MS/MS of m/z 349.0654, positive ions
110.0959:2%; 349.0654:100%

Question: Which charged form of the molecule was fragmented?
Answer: [M+H]+
Question: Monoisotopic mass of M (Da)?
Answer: 348.0586
Question: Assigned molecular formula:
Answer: C15H17BrN4O
Question: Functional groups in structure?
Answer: amide, tertiary amine, benzene ring, piperidine, imidazole, aryl bromide
Question: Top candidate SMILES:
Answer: O=C(NC1CN2CCC1CC2)c1cc(Br)cc2[nH]cnc12
Question: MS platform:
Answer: Orbitrap ID-X
Question: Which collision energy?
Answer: NCE 20%
